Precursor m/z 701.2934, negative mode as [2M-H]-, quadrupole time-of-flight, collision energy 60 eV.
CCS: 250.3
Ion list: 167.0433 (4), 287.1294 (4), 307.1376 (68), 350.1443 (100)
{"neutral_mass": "351.1507", "formula": "C16H19F2N5O2", "smiles": "NC(=O)N1CCCC(CNC(=O)c2ccc3[nH]c(C(F)F)nc3c2)C1"}
